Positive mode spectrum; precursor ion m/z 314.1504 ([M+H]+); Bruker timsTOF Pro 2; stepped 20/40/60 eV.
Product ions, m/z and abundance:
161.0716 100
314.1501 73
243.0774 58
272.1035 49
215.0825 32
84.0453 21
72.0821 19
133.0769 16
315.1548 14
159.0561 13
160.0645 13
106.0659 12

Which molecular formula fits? C17H19N3O3
Resolved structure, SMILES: CC(C)N1CC(C(=O)Nc2ccc(-c3cnco3)cc2)CC1=O
Identity: N-[4-(1,3-oxazol-5-yl)phenyl]-5-oxo-1-(propan-2-yl)pyrrolidine-3-carboxamide
